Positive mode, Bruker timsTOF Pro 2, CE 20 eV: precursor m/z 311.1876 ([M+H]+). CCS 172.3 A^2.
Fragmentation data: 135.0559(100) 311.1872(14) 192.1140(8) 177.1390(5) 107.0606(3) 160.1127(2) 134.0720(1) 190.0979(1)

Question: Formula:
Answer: C18H22N4O
Question: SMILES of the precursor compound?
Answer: CC1CN(C)c2ccccc2CN1C(=O)CCc1ncccn1
